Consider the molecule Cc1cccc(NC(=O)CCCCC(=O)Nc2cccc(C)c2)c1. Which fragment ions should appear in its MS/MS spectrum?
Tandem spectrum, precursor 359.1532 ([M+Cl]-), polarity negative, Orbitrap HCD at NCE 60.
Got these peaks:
mass/charge  Int.         ion
======================================
81.0342      17           C5H5O-
83.0495      80           C5H7O-
106.0653     33           C7H8N-
122.0364     28
123.0443     34
138.0314     100
185.9982     83
187.0055     23
201.0220     35
202.0165     33
214.0169     31
216.0322     42
